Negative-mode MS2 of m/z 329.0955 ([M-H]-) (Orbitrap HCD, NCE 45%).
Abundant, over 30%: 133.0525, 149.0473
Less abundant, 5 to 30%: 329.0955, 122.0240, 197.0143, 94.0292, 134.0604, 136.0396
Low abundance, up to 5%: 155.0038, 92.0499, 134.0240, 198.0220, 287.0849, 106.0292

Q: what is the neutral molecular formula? C17H18N2O3S
What's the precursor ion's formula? C17H17N2O3S-
What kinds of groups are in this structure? amide, sulfonamide, benzene ring
Structure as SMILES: CC(=O)Nc1ccc(S(=O)(=O)N2CCc3ccccc3C2)cc1
